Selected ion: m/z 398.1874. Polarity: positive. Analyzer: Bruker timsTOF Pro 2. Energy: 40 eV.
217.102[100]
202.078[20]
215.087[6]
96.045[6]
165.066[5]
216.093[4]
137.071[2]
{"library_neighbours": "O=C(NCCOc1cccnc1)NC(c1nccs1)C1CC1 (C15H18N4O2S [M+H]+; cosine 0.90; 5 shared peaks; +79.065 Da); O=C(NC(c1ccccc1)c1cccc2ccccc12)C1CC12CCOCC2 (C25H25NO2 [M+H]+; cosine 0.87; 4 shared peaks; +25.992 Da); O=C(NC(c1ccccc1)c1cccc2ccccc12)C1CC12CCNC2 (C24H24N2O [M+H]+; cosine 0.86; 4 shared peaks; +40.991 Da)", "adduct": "[M+H]+", "formula": "C25H23N3O2", "fragments": "217.102 C17H13+; 215.087 C17H11+; 165.066 C8H9N2O2+", "smiles": "Cc1nc(C)c(CC(=O)NC(c2ccccc2)c2cccc3ccccc23)c(=O)[nH]1", "name": "2-(2,4-dimethyl-6-oxo-1,6-dihydropyrimidin-5-yl)-N-[(naphthalen-1-yl)(phenyl)methyl]acetamide"}
